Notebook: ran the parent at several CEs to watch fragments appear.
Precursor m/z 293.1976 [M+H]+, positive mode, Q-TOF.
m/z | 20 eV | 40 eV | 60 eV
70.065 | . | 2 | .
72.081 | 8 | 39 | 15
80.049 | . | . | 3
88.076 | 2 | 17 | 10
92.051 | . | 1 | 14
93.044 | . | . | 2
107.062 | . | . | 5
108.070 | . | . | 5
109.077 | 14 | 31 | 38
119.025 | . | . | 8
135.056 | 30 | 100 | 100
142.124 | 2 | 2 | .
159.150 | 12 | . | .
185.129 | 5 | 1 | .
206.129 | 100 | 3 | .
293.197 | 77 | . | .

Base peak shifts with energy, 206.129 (C11H16N3O+) first, then 135.056 (C7H7N2O+) at the top of the ramp.
{"fragments": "206.129 C11H16N3O+; 159.150 C8H19N2O+; 135.056 C7H7N2O+; 109.077 C6H9N2+; 92.051 C6H6N+; 88.076 C4H10NO+; 72.081 C4H10N+", "formula": "C15H24N4O2", "smiles": "Cc1cc(NC(=O)NCC(C)(C)N2CCOCC2)ccn1"}
